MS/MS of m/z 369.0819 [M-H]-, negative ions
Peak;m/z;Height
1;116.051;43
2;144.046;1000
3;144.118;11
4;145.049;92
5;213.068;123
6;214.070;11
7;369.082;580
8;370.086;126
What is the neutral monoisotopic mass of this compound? 370.0884. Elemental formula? C20H16ClFN2O2. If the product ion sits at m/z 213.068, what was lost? C8H6ClF. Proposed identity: 1-oxo-N-[(1r,3r)-3-(3-chloro-4-fluorophenyl)cyclobutyl]-1,2-dihydroisoquinoline-3-carboxamide. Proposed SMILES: O=C(NC1CC(c2ccc(F)c(Cl)c2)C1)c1cc2ccccc2c(=O)[nH]1. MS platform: Bruker timsTOF Pro 2. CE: 20/40/60 eV combined. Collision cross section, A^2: 197.1.
